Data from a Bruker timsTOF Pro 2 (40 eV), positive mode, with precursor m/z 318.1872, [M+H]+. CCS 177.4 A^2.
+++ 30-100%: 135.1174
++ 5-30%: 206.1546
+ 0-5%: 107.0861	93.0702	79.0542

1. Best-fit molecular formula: C19H24FNO2
2. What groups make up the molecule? amide, benzene ring, aryl fluoride
3. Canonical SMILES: O=C(NCCOc1ccccc1F)C12CC3CC(CC(C3)C1)C2
